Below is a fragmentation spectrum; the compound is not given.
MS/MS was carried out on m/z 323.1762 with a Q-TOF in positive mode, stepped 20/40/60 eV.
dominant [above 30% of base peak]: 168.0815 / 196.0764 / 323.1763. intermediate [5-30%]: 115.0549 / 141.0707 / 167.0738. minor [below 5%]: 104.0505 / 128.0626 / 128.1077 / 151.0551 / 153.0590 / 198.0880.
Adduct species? [M+H]+
Which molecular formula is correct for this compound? C20H22N2O2
Rings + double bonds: 11
Structure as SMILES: Cc1nc(-c2ccccc2)ccc1C(=O)N1C2CCC1CC(O)C2
